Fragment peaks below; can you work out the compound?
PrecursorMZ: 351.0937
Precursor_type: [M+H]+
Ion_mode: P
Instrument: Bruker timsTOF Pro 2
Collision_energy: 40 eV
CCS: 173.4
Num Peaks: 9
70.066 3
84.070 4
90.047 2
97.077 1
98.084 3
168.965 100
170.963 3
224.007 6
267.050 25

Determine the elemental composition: C14H19BrN6. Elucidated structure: Cn1nnc(CN2CCN(Cc3ccc(Br)cc3)CC2)n1.
